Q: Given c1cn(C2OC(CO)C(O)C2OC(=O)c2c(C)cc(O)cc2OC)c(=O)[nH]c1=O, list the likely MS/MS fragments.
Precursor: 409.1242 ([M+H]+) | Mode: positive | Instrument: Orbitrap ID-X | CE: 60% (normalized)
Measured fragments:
BIG PEAKS, > 30 % | 165.0548
MID-SIZE PEAKS, 5–30 % | 122.0361
SMALL PEAKS, ≤ 5 % | 150.0313 107.0489
